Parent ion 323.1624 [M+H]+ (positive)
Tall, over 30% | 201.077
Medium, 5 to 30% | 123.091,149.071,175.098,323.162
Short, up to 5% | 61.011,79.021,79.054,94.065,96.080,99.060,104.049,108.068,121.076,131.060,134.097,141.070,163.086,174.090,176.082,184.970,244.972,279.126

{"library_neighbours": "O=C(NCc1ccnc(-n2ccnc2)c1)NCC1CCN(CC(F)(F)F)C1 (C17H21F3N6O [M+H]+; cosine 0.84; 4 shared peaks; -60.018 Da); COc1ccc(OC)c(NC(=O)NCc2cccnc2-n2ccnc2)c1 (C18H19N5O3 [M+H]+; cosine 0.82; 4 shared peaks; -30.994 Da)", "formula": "C17H18N6O", "precursor_ion": "C17H19N6O+", "fragments": "201.077 C10H9N4O+; 175.098 C9H11N4+; 149.071 C8H9N2O+; 123.091 C7H11N2+", "groups": "amide; benzene ring; pyrimidine", "smiles": "CC(C)c1ncncc1C(=O)Nc1cccc(-c2nncn2C)c1", "instrument": "Orbitrap ID-X", "collision_energy": "45% (normalized)"}
